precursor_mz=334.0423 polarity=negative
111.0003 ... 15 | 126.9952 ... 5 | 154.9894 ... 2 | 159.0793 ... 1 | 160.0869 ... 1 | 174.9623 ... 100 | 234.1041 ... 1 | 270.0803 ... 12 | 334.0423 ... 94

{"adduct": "[M-H]-", "formula": "C15H14ClN3O2S", "groups": "sulfonamide, benzene ring, imidazole, aryl chloride", "smiles": "Cc1cc2nc(NS(=O)(=O)c3ccc(Cl)cc3)[nH]c2cc1C", "instrument": "Orbitrap ID-X", "collision_energy": "NCE 20/45/60 merged"}
